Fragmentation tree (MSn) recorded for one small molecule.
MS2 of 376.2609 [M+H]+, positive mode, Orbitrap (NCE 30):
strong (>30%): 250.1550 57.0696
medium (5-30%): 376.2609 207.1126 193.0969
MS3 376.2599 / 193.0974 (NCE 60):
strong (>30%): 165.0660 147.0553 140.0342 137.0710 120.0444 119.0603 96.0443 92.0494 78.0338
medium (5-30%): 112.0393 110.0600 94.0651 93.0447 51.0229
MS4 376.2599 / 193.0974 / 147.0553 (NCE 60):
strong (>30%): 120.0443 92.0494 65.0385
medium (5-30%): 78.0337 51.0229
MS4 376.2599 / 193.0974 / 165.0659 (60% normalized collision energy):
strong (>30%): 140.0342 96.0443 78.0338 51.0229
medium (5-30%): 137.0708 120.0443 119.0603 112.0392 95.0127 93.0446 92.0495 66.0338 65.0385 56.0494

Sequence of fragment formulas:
C21H34N3O3+, minus C11H21NO gives C10H13N2O2+, minus C2H6O gives C8H7N2O+
C21H34N3O3+, minus C11H21NO gives C10H13N2O2+, minus C2H4 gives C8H9N2O2+
Q: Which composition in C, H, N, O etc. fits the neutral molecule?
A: C21H33N3O3
Q: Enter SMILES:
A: CCOC(=O)c1ccc(N2CCCN(C(=O)C(C)C(CC)CC)CC2)nc1
